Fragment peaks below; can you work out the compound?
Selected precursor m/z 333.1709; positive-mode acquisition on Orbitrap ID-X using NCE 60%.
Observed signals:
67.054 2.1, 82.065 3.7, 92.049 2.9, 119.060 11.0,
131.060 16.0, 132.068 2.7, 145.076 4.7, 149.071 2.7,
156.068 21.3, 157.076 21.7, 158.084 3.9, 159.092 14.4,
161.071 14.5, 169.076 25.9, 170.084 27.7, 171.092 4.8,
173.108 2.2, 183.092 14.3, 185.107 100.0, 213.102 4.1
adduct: [M+H]+
neutral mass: 332.1637
precursor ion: C20H21N4O+
fragments: 185.107 C12H13N2+, 170.084 C11H10N2+, 169.076 C11H9N2+, 161.071 C9H9N2O+, 159.092 C10H11N2+, 157.076 C10H9N2+, 156.068 C10H8N2+, 131.060 C8H7N2+
formula: C20H20N4O
rdbe: 13
groups: aniline nitrogen; benzene ring; piperidine; imidazole
smiles: Cc1ccc2oc(N3CCC(c4nc5ccccc5[nH]4)CC3)nc2c1
